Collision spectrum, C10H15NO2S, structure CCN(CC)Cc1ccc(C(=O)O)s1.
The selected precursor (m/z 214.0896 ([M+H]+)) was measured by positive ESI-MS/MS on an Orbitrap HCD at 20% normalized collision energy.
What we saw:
72.0805 6
97.0104 10
141.0003 100
214.0899 7
